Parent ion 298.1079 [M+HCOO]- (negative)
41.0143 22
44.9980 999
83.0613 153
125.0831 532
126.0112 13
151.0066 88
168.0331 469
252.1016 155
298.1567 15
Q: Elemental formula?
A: C11H16ClN5
Q: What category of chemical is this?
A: Organonitrogen compounds / Guanidines
Q: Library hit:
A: chlorguanide
Q: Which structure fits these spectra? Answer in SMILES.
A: CC(C)N=C(N)N=C(N)Nc1ccc(Cl)cc1
Q: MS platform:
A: Orbitrap ID-X
Q: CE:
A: NCE 20
